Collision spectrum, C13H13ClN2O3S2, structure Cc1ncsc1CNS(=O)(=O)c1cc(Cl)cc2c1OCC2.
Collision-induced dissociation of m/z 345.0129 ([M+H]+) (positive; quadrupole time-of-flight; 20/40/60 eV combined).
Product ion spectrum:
strong (>30%): 345.013 100.022
medium (5-30%): 216.973 153.011 128.040 127.033 125.016 113.017 112.022 99.014
weak (<5%): 129.048 73.011
CCS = 178.3
